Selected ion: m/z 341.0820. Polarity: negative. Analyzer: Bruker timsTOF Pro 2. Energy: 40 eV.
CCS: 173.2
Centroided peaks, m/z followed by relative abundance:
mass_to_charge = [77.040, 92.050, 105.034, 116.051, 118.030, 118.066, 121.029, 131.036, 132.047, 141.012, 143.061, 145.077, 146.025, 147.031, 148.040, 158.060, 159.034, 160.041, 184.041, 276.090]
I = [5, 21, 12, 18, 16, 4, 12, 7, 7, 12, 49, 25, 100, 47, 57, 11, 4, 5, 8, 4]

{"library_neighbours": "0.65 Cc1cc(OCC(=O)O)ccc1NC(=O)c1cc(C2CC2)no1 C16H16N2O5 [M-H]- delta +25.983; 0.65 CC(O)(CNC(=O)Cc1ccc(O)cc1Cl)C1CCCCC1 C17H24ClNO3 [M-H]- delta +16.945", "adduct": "[M-H]-", "formula": "C17H15ClN4O2", "smiles": "O=C(Cc1ccc(O)cc1Cl)NCc1cn(-c2ccccc2)nn1"}
